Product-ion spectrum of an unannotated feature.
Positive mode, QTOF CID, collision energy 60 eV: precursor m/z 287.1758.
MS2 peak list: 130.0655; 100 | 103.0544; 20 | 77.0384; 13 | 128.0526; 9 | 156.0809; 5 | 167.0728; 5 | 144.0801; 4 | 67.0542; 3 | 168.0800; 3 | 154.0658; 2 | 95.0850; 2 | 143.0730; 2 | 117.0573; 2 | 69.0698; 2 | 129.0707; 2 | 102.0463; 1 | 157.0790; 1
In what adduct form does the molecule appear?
[M+H]+
Which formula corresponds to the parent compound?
C17H22N2O2
SMILES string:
C1(NC(=O)Cn2ccc3ccccc32)CCOC(C)(C)C1
What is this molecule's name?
N-(2,2-dimethyltetrahydro-2H-pyran-4-yl)-2-(1H-indol-1-yl)acetamide
